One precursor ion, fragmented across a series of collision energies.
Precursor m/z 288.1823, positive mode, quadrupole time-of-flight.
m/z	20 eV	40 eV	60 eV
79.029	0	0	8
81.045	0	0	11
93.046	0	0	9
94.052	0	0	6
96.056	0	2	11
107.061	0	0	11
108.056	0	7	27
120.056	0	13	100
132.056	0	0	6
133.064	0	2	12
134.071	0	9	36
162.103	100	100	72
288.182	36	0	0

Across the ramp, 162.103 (C9H12N3+) is the base peak at the low end and 120.056 (C6H6N3+) at the high end.
Question: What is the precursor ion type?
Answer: [M+H]+
Question: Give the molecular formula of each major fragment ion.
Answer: 162.103 C9H12N3+; 134.071 C7H8N3+; 120.056 C6H6N3+; 108.056 C5H6N3+; 107.061 C6H7N2+; 96.056 C4H6N3+; 81.045 C4H5N2+
Question: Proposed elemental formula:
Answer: C15H21N5O
Question: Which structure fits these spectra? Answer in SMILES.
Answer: Cc1cc(CN(C)CC2CCCN2c2cccnn2)on1
